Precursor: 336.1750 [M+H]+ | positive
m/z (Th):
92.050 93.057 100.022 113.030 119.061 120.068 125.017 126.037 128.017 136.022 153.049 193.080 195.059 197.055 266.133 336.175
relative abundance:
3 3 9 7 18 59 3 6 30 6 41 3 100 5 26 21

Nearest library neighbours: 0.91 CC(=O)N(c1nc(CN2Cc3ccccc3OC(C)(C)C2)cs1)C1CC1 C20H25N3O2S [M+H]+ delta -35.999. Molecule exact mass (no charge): 335.1667. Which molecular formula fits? C17H25N3O2S. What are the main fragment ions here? 266.133 C13H20N3OS+, 195.059 C9H11N2OS+, 153.049 C7H9N2S+, 136.022 C7H6NS+, 100.022 C4H6NS+. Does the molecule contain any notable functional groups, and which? amide; tertiary amine; thiazole. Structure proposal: CC(=O)N(c1nc(CN(CC2CCOC2)C2CC2)cs1)C1CC1. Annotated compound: N-cyclopropyl-N-[4-({cyclopropyl[(oxolan-3-yl)methyl]amino}methyl)-1,3-thiazol-2-yl]acetamide. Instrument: Bruker timsTOF Pro 2. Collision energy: stepped 20/40/60 eV. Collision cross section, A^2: 175.2.
